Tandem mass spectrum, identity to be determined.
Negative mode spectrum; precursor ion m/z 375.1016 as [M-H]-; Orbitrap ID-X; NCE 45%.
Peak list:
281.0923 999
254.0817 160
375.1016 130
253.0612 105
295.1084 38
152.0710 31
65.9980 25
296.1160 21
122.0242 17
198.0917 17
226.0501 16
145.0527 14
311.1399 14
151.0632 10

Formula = C18H20N2O5S
Groups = lactam, methoxy, aniline nitrogen, sulfonamide, benzene ring
Smiles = COc1cc(NS(=O)(=O)c2ccc3c(c2)CCCC(=O)N3)cc(OC)c1
